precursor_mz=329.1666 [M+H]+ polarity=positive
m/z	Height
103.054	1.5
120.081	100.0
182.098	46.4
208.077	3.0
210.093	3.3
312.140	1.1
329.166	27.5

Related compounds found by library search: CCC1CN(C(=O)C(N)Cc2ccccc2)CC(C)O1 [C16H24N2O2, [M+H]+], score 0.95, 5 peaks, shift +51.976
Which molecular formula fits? C19H21FN2O2
Assign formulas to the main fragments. 210.093 C11H13FNO2+, 208.077 C11H11FNO2+, 182.098 C10H13FNO+, 120.081 C8H10N+
Which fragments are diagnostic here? 120.081 = phenylalanine immonium
Compound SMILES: NC(Cc1ccccc1)C(=O)N1CCOC(c2cccc(F)c2)C1
Instrument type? Bruker timsTOF Pro 2
Energy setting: 20 eV
Collision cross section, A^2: 184.3
